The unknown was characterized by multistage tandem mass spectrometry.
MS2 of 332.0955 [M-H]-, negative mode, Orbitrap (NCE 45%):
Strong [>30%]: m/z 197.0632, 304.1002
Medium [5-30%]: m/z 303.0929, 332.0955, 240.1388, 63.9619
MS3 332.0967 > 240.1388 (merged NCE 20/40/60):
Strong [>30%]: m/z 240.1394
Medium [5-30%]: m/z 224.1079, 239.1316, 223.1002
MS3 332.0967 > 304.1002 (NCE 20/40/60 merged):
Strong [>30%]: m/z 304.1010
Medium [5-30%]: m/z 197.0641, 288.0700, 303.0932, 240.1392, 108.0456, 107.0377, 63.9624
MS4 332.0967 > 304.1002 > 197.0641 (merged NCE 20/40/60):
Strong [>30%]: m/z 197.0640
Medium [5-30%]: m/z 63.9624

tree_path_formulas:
C17H18NO4S- -(CO)-> C16H18NO3S- -(C6H5NO)-> C10H13O2S-
Neutral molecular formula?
C17H19NO4S
What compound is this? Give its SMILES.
CC(C)(C)c1ccc(S(=O)(=O)Nc2ccc3c(c2)OCO3)cc1
